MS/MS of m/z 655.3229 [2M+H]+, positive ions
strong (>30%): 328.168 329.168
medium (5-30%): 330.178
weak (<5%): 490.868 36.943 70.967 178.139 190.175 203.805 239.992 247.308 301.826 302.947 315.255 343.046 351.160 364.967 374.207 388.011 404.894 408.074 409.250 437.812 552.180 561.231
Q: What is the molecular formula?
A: C18H21N3O3
Q: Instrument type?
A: Bruker timsTOF Pro 2
Q: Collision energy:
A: 20 eV
Q: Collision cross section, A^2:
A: 244.1
